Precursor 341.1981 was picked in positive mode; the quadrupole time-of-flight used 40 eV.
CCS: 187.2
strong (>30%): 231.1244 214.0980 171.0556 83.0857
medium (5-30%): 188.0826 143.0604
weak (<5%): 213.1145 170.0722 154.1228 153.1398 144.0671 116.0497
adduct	[M+H]+
neutral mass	340.1899
precursor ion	C19H25N4O2+
fragments	231.1244 C12H15N4O+; 214.0980 C12H12N3O+; 171.0556 C10H7N2O+; 143.0604 C9H7N2+; 83.0857 C6H11+
formula	C19H24N4O2
rdbe	10
groups	amide, benzene ring, imidazole
smiles	O=C(NCCNC(=O)C1CCCCC1)c1cccc(-n2ccnc2)c1
name	N-(2-{[3-(1H-imidazol-1-yl)phenyl]formamido}ethyl)cyclohexanecarboxamide
